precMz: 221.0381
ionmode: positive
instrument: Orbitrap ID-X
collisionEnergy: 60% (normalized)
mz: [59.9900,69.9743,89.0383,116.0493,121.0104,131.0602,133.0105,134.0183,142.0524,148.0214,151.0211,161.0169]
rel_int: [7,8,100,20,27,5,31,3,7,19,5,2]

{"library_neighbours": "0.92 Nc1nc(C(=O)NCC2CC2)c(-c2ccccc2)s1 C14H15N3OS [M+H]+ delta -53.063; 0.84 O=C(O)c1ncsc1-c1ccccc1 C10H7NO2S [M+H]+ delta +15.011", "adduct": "[M+H]+", "formula": "C10H8N2O2S", "precursor_ion": "C10H9N2O2S+", "smiles": "Nc1nc(C(=O)O)c(-c2ccccc2)s1"}
